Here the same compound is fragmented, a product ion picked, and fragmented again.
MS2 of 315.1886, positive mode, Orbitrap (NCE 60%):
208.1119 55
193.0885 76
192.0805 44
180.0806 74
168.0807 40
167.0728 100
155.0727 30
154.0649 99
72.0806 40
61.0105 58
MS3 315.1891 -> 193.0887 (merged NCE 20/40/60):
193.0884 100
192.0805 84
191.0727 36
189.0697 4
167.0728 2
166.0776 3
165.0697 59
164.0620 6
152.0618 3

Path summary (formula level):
C19H27N2S+ -(C5H16NS)-> C14H11N+
Which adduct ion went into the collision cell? [M+H]+
What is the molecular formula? C19H26N2S
What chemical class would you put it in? Quinolines and derivatives / Indoloquinolines
Top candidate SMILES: c1[nH]c2cccc3c2c1CC1C3CC(CSC)CN1CCC
Structure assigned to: pergolide
